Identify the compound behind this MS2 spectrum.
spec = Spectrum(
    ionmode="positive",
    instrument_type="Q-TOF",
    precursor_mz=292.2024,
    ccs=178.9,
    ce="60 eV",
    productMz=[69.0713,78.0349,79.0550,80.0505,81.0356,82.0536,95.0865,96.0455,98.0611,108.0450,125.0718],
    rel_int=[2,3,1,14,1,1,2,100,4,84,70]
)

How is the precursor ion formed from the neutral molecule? [M+H]+
Neutral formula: C16H25N3O2
Translate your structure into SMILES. C(N)C(C(=O)NCc1cncc(O)c1)C1CCCCCC1
